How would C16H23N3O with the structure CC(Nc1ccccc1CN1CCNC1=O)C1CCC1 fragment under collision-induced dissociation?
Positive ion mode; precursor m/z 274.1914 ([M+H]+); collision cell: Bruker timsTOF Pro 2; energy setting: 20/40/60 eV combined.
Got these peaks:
mass:91.0547; abundance:0.032
mass:94.0657; abundance:0.039
mass:99.0558; abundance:0.368
mass:106.0658; abundance:0.281
mass:118.0658; abundance:0.034
mass:130.0660; abundance:0.104
mass:131.0733; abundance:0.058
mass:132.0810; abundance:0.042
mass:144.0817; abundance:0.185
mass:145.0891; abundance:0.157
mass:158.0973; abundance:0.021
mass:160.1129; abundance:0.462
mass:176.1440; abundance:0.105
mass:188.1446; abundance:1.000
mass:274.1919; abundance:0.044
